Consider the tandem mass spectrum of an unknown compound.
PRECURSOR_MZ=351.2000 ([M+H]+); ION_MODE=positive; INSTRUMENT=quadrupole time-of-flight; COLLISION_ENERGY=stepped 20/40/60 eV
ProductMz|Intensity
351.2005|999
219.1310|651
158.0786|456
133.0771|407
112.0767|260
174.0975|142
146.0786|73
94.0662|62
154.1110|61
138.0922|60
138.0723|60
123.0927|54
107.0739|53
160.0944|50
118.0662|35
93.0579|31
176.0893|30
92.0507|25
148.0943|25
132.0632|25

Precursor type [M+H]+; M(neutral) = 351.2000 - 1.0073 = 350.1927 Da.
34 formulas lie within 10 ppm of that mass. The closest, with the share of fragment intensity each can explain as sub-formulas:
C13H22N10O2 0.0 ppm, 59%
C18H24F2N4O +2.6 ppm, 97%
C11H21F3N10 +7.0 ppm, 80%
For C18H24F2N4O, m/z 112.0767 corresponds to C6H10NO+; C11H21F3N10 offers no such fragment.
Formula C18H24F2N4O matches the most product ion signal (+2.6 ppm, 8 rings plus double bonds).
Going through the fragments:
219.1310 C10H17F2N2O+, loss of C8H8N2
174.0975 C8H12F2N2+, loss of C10H13N2O
158.0786 C8H10F2N+, loss of C10H15N3O
146.0786 C7H10F2N+, loss of C11H15N3O
112.0767 C6H10NO+, loss of C12H15F2N3
Fragment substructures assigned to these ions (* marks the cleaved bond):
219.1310 *CCNC(=O)C1CCN(CC(F)F)CC1
146.0786 *C1CCN(CC(F)F)CC1
112.0767 *C(=O)C1CCN(*)CC1
The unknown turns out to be 1-(2,2-difluoroethyl)-N-[2-(2-methyl-1H-1,3-benzodiazol-1-yl)ethyl]piperidine-4-carboxamide; its formula is C18H24F2N4O and its SMILES is Cc1nc2ccccc2n1CCNC(=O)C1CCN(CC(F)F)CC1.
